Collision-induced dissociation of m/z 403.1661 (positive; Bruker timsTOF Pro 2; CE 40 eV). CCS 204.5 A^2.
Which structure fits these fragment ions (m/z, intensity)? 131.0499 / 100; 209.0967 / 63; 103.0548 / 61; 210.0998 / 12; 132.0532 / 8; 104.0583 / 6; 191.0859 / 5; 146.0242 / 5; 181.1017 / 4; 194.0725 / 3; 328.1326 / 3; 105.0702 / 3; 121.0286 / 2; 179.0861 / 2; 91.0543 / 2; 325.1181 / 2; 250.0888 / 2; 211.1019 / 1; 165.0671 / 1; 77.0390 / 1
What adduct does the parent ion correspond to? [M+H]+
Give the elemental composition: C24H22N2O4
Elemental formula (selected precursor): C24H23N2O4+
Annotate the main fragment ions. 209.0967 C15H13O+, 131.0499 C9H7O+, 103.0548 C8H7+
Sum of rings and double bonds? 15
Give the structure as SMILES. O=C(O)CNC(=O)c1ccc(NC(=O)c2ccccc2CCc2ccccc2)cc1
